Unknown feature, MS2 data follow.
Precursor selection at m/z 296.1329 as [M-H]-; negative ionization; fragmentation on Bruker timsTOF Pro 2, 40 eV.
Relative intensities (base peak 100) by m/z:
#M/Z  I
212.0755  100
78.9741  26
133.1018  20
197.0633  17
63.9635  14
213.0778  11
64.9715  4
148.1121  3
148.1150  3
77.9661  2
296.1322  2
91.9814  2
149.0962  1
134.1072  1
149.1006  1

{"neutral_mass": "297.1399", "precursor_ion": "C15H22NO3S-", "fragments": "212.0755 C10H14NO2S-; 197.0633 C10H13O2S-; 133.1018 C10H13-; 78.9741 HNO2S-; 64.9715 HO2S-; 63.9635 O2S-", "formula": "C15H23NO3S", "smiles": "Cc1cc(C)c(C)c(S(=O)(=O)NCC(O)C2CC2)c1C"}
